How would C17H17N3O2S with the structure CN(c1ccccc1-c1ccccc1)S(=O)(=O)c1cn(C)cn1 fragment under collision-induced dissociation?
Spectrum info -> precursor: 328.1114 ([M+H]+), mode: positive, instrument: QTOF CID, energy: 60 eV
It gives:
104.051	6
117.058	10
154.074	4
155.086	4
165.071	52
167.074	54
180.082	24
181.089	16
182.097	100
